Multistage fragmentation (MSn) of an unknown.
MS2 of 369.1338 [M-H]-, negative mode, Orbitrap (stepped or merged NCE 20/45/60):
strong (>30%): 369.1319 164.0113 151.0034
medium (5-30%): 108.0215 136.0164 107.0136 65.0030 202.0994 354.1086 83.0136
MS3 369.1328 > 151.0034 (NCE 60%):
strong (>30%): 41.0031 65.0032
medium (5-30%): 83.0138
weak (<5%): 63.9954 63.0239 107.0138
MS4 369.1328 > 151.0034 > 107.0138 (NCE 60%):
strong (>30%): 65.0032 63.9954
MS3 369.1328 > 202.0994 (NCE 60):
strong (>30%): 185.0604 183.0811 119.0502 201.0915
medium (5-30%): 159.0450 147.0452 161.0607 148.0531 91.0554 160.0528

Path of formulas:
C21H21O6- -(C14H18O2)-> C7H3O4- -(CO2)-> C6H3O2-
C21H21O6- -(C8H7O4)-> C13H14O2-
1. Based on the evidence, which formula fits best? C21H22O6
2. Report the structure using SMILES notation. COc1cc(C2CC(=O)c3c(O)cc(O)cc3O2)cc(CC=C(C)C)c1O
3. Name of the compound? 5'-Prenylhomoeriodictyol
